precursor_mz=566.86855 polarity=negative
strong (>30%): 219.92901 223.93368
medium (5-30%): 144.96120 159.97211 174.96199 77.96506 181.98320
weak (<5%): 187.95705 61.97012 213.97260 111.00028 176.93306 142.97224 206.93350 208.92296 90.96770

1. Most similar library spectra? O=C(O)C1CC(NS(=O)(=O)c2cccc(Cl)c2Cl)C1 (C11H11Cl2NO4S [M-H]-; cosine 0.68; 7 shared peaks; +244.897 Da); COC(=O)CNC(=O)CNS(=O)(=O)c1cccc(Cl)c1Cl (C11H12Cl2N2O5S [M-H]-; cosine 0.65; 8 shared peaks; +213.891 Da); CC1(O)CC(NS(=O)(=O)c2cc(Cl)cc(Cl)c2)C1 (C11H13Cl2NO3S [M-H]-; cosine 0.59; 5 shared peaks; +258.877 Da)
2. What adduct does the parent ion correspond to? [M-H]-
3. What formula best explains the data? C16H16Cl4N2O4S4
4. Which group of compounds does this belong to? Benzenoids > Benzene and substituted derivatives > Benzenesulfonamides
5. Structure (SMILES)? O=S(=O)(NCCSSCCNS(=O)(=O)c1cc(Cl)ccc1Cl)c1cc(Cl)ccc1Cl
6. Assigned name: KC7f2
7. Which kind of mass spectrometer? Orbitrap ID-X
8. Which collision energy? NCE 60%
